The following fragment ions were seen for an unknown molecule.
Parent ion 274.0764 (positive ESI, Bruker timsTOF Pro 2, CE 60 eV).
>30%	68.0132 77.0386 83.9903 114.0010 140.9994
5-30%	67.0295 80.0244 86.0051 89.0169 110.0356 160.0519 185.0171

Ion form [M+H]+; neutral M computed as 274.0764 - 1.0073 = 273.0691.
We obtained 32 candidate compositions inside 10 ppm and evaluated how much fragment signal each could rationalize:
C9H12FN5O2S -1.6 ppm, 100%
C12H11N5OS +2.5 ppm, 100%
C10H16N3O2PS -3.5 ppm, 97%
C11H16ClN3OS -4.2 ppm, 97%
C9H9F2N5O3 +6.5 ppm, 97%
Result: C12H11N5OS (+2.5 ppm, RDBE 10). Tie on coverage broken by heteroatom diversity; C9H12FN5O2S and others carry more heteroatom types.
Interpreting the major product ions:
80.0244 C3H2N3+, loss of C9H10N2OS
77.0386 C6H5+, loss of C6H7N5OS; phenyl
67.0295 C3H3N2+, loss of C9H9N3OS
Interpreted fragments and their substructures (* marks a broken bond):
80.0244 *c1n[nH]c(N)c1*
77.0386 *c1ccccc1
Structure: CSc1n[nH]c(N)c1-c1nc(-c2ccccc2)no1 (C12H11N5OS).
Some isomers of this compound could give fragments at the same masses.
